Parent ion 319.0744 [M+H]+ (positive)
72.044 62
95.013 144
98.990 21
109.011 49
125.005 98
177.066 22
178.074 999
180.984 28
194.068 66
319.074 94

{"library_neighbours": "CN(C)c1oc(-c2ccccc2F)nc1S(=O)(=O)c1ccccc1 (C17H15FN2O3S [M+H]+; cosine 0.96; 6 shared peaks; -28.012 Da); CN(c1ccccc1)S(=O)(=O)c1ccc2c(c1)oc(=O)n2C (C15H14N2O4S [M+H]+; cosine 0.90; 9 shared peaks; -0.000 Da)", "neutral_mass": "318.0674", "candidate_formulas": "C15H14N2O4S (-1.0 ppm), C16H7FN6O (+1.8 ppm), C8H20ClN4O3PS (-3.5 ppm); 39 CHNOPSFCl formulas within 5 ppm", "formula": "C15H14N2O4S", "fragments": "178.074 C9H10N2O2+; 125.005 C6H5OS+", "smiles": "CN(C)c1oc(-c2ccco2)nc1S(=O)(=O)c1ccccc1", "instrument": "Orbitrap ID-X", "collision_energy": "20% (normalized)"}
